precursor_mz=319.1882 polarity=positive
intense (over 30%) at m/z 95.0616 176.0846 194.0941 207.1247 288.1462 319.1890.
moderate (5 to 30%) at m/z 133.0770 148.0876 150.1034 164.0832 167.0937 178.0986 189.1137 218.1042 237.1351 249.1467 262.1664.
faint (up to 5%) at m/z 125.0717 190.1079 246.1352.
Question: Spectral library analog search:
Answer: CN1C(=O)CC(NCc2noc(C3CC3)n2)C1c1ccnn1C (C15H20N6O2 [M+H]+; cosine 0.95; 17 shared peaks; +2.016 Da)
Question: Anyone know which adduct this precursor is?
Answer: [M+H]+
Question: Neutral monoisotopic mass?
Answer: 318.1804
Question: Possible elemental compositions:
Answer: C15H22N6O2 (+1.6 ppm), C17H31ClOS (+7.9 ppm), C10H20F2N10 (-9.8 ppm); 24 CHNOPSFCl formulas within 10 ppm
Question: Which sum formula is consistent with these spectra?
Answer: C15H22N6O2
Question: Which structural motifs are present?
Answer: lactam, secondary amine, pyrazole
Question: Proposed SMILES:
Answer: CCCc1nc(CNC2CC(=O)N(C)C2c2ccnn2C)no1
Question: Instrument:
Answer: Bruker timsTOF Pro 2
Question: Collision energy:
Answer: 20 eV
Question: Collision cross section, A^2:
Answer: 179.9
